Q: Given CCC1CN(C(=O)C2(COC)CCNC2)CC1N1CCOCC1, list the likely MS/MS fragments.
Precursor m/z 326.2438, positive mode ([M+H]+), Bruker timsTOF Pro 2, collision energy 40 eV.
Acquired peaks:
82.065 13 C5H8N+
83.049 18 C5H7O+
98.097 12 C6H12N+
100.076 6 C5H10NO+
110.061 100 C6H8NO+
110.097 15 C7H12N+
112.076 16 C6H10NO+
112.113 12 C7H14N+
113.060 10 C6H9O2+
129.103 6 C6H13N2O+
142.087 5 C7H12NO2+
168.139 7 C10H18NO+
185.166 16 C10H21N2O+
197.165 6 C11H21N2O+
209.130 7 C11H17N2O2+
265.192 9 C15H25N2O2+
CCS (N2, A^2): 184.0
